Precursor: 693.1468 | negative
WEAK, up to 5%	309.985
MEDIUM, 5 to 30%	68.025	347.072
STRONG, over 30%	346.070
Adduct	[2M-H]-
Formula	C13H13ClF3N5O
Precursor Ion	C26H25Cl2F6N10O2-
Smiles	OC1(Cn2ccnn2)CCN(c2ncc(C(F)(F)F)cc2Cl)C1
Name	1-[3-chloro-5-(trifluoromethyl)pyridin-2-yl]-3-[(1H-1,2,3-triazol-1-yl)methyl]pyrrolidin-3-ol
Instrument	Bruker timsTOF Pro 2
Collision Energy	20/40/60 eV combined
Ccs	242.1
